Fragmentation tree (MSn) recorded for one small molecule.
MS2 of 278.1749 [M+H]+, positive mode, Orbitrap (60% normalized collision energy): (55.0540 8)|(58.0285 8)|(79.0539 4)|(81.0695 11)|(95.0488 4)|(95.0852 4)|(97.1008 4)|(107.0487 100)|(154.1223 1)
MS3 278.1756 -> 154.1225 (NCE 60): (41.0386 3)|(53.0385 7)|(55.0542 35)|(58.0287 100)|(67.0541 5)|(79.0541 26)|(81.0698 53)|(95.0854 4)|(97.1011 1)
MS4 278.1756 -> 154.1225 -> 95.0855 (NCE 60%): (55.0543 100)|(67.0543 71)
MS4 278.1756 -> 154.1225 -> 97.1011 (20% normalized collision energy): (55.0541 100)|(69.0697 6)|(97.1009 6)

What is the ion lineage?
C16H24NO3+ -(C7H8O2)-> C9H16NO+ -(C2H5NO)-> C7H11+
C16H24NO3+ -(C7H8O2)-> C9H16NO+ -(C2H3NO)-> C7H13+
Candidate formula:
C16H23NO3
Propose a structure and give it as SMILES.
CN(Cc1ccc(O)cc1)C(=O)CC1(O)CCCCC1
